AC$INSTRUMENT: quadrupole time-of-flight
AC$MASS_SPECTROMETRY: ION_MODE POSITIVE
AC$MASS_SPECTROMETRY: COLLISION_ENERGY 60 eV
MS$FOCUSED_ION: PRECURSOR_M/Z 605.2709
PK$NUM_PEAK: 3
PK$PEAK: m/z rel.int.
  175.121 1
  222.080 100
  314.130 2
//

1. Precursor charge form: [2M+Na]+
2. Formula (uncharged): C15H21N3OS
3. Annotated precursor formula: C30H42N6NaO2S2+
4. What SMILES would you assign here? CC(C)c1cnc(S(=O)Cc2ccccn2)n1C(C)C
